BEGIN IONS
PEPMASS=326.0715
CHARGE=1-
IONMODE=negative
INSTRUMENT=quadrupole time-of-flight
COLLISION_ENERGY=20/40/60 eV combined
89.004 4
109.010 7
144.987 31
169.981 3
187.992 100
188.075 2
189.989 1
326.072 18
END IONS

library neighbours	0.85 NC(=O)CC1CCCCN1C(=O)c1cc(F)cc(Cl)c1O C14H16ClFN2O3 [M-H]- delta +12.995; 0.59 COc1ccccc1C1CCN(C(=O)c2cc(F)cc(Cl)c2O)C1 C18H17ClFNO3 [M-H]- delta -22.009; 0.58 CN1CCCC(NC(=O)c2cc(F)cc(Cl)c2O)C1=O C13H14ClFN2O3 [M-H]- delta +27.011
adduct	[M-H]-
formula	C14H15ClFN3O3
smiles	c1c(F)cc(Cl)c(O)c1C(=O)NCCc1nc(C(C)C)no1
